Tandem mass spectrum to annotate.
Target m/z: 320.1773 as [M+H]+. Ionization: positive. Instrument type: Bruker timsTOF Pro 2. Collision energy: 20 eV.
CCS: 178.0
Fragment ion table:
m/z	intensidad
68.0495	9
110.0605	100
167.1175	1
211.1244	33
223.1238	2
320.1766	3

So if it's [M+H]+, the molecule itself is 320.1773 - 1.0073 = 319.1700 Da.
Elemental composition C17H22FN3O2 (+1.3 ppm, RDBE 8), picked from 21 formulas within 10 ppm.
MS2 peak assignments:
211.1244 C11H16FN2O+, loss of C6H7NO
110.0605 C6H8NO+, loss of C11H15FN2O
68.0495 C4H6N+, loss of C13H17FN2O2
Interpreted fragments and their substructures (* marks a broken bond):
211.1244 *N(C)C(C)C(=O)Nc1cc(F)ccc1C
110.0605 *Cc1c(C)noc1C
68.0495 *CN(C)C(*)C
Assigned: 2-{[(3,5-dimethyl-1,2-oxazol-4-yl)methyl](methyl)amino}-N-(5-fluoro-2-methylphenyl)propanamide / C17H22FN3O2 / Cc1ccc(F)cc1NC(=O)C(C)N(C)Cc1c(C)noc1C
